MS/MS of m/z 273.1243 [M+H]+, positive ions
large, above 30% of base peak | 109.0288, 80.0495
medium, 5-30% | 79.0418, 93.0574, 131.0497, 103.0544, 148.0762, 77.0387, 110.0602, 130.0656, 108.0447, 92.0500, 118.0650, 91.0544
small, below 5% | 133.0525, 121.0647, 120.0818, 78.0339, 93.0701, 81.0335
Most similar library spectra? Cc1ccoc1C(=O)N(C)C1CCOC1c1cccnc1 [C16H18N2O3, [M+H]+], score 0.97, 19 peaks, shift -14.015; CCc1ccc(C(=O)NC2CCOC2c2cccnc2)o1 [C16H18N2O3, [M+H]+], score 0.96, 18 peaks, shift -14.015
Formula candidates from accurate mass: C8H16N8OS (+0.9 ppm), C15H16N2O3 (+3.4 ppm), C12H20ClF3O (+5.7 ppm), C7H20N4O5S (+5.8 ppm), C9H17N6O2P (+7.2 ppm); 28 CHNOPSFCl formulas within 10 ppm
Elemental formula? C15H16N2O3
Major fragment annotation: 148.0762 C9H10NO+, 131.0497 C9H7O+, 109.0288 C6H5O2+, 103.0544 C8H7+, 93.0574 C6H7N+, 80.0495 C5H6N+, 79.0418 C5H5N+, 77.0387 C6H5+
Substructure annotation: amide; pyridine; furan
Assigned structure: c1(C)occc1C(=O)NC1CCOC1c1cccnc1
MS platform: Bruker timsTOF Pro 2
CE: 60 eV
CCS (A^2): 165.9
